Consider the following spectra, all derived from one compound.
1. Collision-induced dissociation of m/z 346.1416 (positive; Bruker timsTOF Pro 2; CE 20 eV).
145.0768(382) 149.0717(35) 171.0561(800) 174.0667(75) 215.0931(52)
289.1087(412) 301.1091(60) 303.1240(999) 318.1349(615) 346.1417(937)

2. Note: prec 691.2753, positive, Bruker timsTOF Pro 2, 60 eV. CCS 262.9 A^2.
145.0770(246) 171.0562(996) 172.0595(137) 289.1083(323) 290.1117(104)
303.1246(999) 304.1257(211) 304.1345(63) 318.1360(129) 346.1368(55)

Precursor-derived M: 345.1343 from 346.1416 as [M+H]+, 345.1340 from 691.2753 as [2M+H]+.
Q: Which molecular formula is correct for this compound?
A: C18H15N7O
Q: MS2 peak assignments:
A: from the [M+H]+ precursor, 171.0561 C10H7N2O+, 145.0768 C9H9N2+
Q: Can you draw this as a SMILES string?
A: Cn1nnnc1-c1cccc(NC(=O)c2cnn(-c3ccccc3)c2)c1
